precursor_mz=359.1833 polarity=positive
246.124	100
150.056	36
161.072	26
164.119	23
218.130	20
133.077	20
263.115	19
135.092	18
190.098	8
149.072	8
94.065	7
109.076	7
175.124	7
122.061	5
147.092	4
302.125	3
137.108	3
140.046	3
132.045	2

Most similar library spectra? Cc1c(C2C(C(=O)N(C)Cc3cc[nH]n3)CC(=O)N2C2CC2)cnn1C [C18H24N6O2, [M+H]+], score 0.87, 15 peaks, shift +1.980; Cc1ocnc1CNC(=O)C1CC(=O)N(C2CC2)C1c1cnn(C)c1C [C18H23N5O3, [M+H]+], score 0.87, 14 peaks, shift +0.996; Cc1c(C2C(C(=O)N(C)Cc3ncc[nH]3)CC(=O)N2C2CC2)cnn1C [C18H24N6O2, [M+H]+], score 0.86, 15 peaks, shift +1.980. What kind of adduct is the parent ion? [M+H]+. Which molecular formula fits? C17H22N6O3. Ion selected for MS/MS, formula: C17H23N6O3+. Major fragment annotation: 246.124 C13H16N3O2+, 161.072 C9H9N2O+, 150.056 C8H8NO2+. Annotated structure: Cc1c(C2C(C(=O)N(C)Cc3ncon3)CC(=O)N2C2CC2)cnn1C. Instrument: Bruker timsTOF Pro 2. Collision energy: stepped 20/40/60 eV. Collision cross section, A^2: 181.4.
